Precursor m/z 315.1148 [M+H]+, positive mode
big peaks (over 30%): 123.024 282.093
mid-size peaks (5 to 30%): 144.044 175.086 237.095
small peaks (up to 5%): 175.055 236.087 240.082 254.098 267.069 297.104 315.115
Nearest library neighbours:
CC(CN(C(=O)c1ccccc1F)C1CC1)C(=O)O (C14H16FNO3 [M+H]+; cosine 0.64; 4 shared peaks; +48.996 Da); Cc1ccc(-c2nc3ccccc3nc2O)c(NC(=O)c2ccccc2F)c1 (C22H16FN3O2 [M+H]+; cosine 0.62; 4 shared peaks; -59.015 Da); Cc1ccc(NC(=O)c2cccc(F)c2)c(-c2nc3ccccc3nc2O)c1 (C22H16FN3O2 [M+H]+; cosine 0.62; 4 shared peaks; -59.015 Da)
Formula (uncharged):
C17H15FN2O3
Best-matching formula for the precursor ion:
C17H16FN2O3+
Peak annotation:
282.093 C17H13FNO2+; 267.069 C16H10FNO2+; 254.098 C16H13FNO+; 240.082 C15H11FNO+; 237.095 C16H12FN+; 175.086 C10H11N2O+; 123.024 C7H4FO+
functional_groups:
amide; ketone; benzene ring; aryl fluoride
Deduced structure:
Cn1cc(C=CC(=O)c2cccc(F)c2)cc1C=CC(=O)NO
MS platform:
Orbitrap ID-X
Energy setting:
30% (normalized)
